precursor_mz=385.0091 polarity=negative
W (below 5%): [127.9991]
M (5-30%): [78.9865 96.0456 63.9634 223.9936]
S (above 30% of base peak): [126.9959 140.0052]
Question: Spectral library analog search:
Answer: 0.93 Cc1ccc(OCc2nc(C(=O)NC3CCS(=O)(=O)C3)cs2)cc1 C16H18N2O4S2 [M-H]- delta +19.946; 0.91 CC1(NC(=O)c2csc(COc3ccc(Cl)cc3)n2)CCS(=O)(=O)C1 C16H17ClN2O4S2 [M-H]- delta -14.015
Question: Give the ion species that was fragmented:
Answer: [M-H]-
Question: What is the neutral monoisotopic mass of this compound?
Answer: 386.0162
Question: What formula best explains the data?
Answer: C15H15ClN2O4S2
Question: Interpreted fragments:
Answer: 140.0052 C5H4N2OS-, 126.9959 C6H4ClO-, 96.0456 C5H6NO-, 78.9865 CH3O2S-, 63.9634 O2S-
Question: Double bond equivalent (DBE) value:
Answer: 9
Question: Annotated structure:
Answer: O=C(NC1CCS(=O)(=O)C1)c1csc(COc2ccc(Cl)cc2)n1
Question: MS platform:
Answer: Bruker timsTOF Pro 2
Question: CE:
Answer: 40 eV
Question: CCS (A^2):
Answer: 194.9
